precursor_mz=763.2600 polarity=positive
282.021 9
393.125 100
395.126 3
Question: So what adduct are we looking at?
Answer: [2M+Na]+
Question: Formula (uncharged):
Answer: C20H22N2O3S
Question: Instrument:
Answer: Bruker timsTOF Pro 2
Question: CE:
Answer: 60 eV
Question: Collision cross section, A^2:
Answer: 271.8
